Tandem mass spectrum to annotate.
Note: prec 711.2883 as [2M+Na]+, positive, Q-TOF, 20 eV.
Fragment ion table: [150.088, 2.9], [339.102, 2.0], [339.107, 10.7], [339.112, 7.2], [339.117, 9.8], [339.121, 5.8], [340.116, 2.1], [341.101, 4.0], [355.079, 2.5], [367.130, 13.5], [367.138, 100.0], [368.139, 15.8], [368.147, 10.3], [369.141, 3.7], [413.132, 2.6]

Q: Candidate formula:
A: C17H20N4O4
Q: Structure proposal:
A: O=C1NC2(CCCCCCC2)C(=O)N1Cc1nc(-c2ccoc2)no1
